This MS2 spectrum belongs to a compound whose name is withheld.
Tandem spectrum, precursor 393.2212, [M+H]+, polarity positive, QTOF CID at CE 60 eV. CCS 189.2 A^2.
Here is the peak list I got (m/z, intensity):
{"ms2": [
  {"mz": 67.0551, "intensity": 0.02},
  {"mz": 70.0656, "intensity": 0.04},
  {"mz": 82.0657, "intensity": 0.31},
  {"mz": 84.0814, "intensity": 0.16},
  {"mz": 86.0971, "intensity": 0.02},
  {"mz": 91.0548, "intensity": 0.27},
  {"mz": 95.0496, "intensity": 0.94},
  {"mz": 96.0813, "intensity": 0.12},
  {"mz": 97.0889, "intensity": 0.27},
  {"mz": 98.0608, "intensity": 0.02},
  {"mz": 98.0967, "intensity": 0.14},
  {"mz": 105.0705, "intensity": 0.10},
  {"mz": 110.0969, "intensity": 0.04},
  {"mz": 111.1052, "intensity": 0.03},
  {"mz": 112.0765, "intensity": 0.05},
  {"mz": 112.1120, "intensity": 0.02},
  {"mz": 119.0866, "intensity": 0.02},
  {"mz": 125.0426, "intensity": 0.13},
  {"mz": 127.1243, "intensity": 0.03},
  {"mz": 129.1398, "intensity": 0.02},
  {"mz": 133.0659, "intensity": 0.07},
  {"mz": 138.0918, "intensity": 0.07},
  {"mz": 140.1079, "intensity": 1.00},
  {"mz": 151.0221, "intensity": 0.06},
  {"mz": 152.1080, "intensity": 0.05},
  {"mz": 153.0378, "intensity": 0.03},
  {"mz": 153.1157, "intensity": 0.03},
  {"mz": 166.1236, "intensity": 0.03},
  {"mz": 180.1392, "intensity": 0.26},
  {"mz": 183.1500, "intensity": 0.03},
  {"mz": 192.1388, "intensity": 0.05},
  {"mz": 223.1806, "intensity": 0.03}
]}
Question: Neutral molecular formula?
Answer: C21H32N2O3S
Question: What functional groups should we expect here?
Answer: amide; secondary amine; benzene ring; piperidine
Question: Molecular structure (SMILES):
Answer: CNCC1CCCN(C(=O)C2(S(=O)(=O)c3cc(C)ccc3C)CCCC2)C1
